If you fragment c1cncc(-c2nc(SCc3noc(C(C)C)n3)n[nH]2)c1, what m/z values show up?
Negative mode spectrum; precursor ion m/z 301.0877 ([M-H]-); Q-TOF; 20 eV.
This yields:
|mz|int|
|:-:|:-:|
|111.056|6|
|148.010|12|
|176.016|69|
|177.024|100|
|301.088|17|
